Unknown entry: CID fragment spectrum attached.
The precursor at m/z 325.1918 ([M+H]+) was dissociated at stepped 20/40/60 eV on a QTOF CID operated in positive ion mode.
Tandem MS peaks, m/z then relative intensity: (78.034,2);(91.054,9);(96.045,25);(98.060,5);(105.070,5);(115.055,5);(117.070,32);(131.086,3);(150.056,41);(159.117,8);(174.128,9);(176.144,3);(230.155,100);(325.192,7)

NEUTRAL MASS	324.1838
PRECURSOR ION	C20H25N2O2+
FRAGMENTS	230.155 C15H20NO+, 174.128 C12H16N+, 159.117 C12H15+, 150.056 C8H8NO2+, 117.070 C9H9+, 115.055 C9H7+, 96.045 C5H6NO+, 91.054 C7H7+
DIAGNOSTIC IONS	91.054 = benzyl/tropylium
FORMULA	C20H24N2O2
RDBE	10
GROUPS	amide; benzene ring; pyridine; pyrrolidine
SMILES	CC1CC(c2ccccc2)C(C)N1C(=O)CCn1ccccc1=O
NAME	1-[3-(2,5-dimethyl-3-phenylpyrrolidin-1-yl)-3-oxopropyl]-1,2-dihydropyridin-2-one
